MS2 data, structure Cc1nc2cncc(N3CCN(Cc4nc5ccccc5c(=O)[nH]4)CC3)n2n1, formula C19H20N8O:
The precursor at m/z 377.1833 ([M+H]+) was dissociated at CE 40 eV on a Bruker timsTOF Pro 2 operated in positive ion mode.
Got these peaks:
Intense [30-100%]: 231.136 | Moderate [5-30%]: 123.067 135.076 148.088 176.094 188.094 202.108 216.112 | Faint [0-5%]: 82.066 121.076 174.078 203.107
CCS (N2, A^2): 193.4
